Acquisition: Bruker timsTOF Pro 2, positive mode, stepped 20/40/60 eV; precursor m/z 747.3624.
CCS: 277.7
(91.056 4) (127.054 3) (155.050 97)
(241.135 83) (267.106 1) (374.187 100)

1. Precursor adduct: [2M+H]+
2. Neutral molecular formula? C23H23N3O2
3. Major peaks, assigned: 374.187 C23H24N3O2+, 241.135 C15H17N2O+, 155.050 C11H7O+, 91.056 C7H7+
4. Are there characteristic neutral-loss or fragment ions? 91.056 = benzyl/tropylium
5. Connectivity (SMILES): O=C(NCc1ccccc1)N1CCN(C(=O)c2ccc3ccccc3c2)CC1
